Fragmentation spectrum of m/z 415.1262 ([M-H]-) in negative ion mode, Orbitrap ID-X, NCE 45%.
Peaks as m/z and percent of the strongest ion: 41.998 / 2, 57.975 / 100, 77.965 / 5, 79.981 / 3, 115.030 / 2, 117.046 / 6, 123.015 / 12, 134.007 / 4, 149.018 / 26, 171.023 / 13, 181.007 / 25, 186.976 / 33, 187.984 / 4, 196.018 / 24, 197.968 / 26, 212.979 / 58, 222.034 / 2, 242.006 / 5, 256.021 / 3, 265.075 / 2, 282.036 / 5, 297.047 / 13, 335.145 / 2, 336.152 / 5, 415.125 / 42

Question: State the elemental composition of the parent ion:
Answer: C20H23N4O2S2-
Question: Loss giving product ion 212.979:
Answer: C13H18N2
Question: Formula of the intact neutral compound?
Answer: C20H24N4O2S2
Question: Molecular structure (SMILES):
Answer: NS(=O)(=O)c1ccc(NC(=S)N2CCN(CC=Cc3ccccc3)CC2)cc1
